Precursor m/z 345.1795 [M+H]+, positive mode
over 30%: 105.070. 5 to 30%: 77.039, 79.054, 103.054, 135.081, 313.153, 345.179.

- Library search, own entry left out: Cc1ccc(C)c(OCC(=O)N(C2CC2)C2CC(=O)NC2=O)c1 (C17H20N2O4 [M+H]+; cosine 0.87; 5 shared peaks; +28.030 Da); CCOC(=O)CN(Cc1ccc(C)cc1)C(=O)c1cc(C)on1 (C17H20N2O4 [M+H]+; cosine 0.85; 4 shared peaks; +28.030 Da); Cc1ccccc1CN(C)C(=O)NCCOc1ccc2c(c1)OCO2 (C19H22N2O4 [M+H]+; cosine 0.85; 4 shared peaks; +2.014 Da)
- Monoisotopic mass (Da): 344.1712
- What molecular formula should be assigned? C17H23F3N2O2
- Which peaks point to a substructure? 77.039 = phenyl
- Write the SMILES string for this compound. COCc1cccc(CN2CC(NC(C)=O)CCC2C(F)(F)F)c1
- Name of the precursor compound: N-(1-{[3-(methoxymethyl)phenyl]methyl}-6-(trifluoromethyl)piperidin-3-yl)acetamide
- Which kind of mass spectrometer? Bruker timsTOF Pro 2
- Which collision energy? 20/40/60 eV combined
- CCS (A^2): 173.4
